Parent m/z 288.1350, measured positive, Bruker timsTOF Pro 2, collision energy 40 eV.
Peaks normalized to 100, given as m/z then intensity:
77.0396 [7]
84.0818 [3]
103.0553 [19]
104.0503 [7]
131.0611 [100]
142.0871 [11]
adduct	[M+H]+
formula	C15H17N3O3
smiles	CC1(C(=O)O)CCN(C(=O)Cn2ncc3ccccc32)C1
